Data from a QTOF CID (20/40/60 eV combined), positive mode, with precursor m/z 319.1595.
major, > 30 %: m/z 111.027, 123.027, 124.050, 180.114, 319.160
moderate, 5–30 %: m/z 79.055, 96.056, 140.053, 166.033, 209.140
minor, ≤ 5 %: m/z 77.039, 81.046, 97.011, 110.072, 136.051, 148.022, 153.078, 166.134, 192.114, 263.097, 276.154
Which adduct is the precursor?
[M+H]+
Formula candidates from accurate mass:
C16H22N4OS (+2.5 ppm), C15H27ClN2OS (-3.3 ppm), C18H20F2N2O (-6.7 ppm), C8H21ClF2N8O (+8.6 ppm), C9H23FN4O7 (-9.0 ppm); 33 CHNOPSFCl formulas within 10 ppm
Which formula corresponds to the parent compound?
C16H22N4OS
MS2 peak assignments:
180.114 C9H14N3O+, 140.053 C7H10NS+, 124.050 C5H6N3O+, 123.027 C7H7S+, 111.027 C6H7S+
Degree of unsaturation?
8
Functional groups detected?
urea; thiophene; pyrazole
Translate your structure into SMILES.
CCC(C)n1nc(NC(=O)N2CCc3sccc3C2)cc1C
Proper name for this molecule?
N-[1-(butan-2-yl)-5-methyl-1H-pyrazol-3-yl]-4H,5H,6H,7H-thieno[3,2-c]pyridine-5-carboxamide
